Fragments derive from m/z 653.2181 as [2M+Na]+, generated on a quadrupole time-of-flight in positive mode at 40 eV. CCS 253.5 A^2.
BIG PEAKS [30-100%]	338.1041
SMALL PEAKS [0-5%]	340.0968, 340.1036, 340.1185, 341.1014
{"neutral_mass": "315.1140", "formula": "C14H21NO5S", "fragments": "338.1041 C14H21NNaO5S+"}
